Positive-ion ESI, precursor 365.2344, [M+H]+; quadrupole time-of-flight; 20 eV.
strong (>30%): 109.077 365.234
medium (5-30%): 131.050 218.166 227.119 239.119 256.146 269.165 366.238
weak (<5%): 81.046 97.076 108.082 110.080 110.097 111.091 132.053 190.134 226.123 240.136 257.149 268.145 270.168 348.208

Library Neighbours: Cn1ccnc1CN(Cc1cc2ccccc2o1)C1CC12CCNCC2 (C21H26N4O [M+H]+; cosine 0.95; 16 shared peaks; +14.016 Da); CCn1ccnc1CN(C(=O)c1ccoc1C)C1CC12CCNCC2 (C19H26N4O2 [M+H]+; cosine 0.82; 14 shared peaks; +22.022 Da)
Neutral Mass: 364.2263
Candidate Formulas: C14H30ClFN8 (+1.4 ppm), C22H28N4O (+2.2 ppm), C18H33FO6 (+2.8 ppm), C22H36S2 (+3.5 ppm); 28 CHNOPSFCl formulas within 10 ppm
Formula: C22H28N4O
Fragments: 269.165 C17H21N2O+, 256.146 C15H18N3O+, 239.119 C15H15N2O+, 227.119 C14H15N2O+, 218.166 C13H20N3+, 131.050 C9H7O+, 109.077 C6H9N2+
Groups: secondary amine; tertiary amine; benzene ring; piperidine; furan; imidazole
Name: N-[(1-benzofuran-2-yl)methyl]-N-[(1-ethyl-1H-imidazol-2-yl)methyl]-6-azaspiro[2.5]octan-1-amine
Smiles: o1c(CN(Cc2nccn2CC)C2CC23CCNCC3)cc2ccccc12
